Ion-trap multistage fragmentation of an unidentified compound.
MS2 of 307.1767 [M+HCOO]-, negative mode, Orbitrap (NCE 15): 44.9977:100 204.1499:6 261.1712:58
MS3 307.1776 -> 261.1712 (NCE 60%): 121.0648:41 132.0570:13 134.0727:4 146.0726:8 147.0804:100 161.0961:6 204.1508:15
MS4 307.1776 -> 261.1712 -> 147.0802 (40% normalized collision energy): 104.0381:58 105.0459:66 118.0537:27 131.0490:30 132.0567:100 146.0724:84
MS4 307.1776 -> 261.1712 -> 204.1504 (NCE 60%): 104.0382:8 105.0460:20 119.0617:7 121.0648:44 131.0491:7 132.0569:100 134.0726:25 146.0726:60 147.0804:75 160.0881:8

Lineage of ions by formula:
C15H23N4O3- -(CH2O2)-> C14H21N4O- -(C6H12NO)-> C8H9N3-
C15H23N4O3- -(CH2O2)-> C14H21N4O- -(C2H3NO)-> C12H18N3-
- Predicted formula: C14H22N4O
- Proposed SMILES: CNC(=O)Nc1cnc(N2CCCCC2C)c(C)c1
